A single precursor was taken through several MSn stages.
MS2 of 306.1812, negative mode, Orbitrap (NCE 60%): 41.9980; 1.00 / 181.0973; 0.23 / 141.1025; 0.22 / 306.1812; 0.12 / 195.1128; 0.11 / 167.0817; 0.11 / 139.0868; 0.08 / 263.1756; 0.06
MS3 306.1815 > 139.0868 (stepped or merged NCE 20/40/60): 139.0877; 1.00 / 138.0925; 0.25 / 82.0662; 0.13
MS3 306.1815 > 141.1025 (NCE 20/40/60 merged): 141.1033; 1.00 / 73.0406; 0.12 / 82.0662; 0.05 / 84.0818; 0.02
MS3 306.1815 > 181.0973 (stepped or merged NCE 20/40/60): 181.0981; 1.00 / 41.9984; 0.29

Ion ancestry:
C16H24N3O3- -(C9H13NO2)-> C7H11N2O-
C16H24N3O3- -(C9H11NO2)-> C7H13N2O-
C16H24N3O3- -(C7H11NO)-> C9H13N2O2-
1. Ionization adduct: [M-H]-
2. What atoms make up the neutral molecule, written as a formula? C16H25N3O3
3. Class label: Carboxylic acids and derivatives / Amino acids, peptides, and analogues
4. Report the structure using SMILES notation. CC1CCCCC12NC(=O)N(CC(=O)NC1CCCC1)C2=O
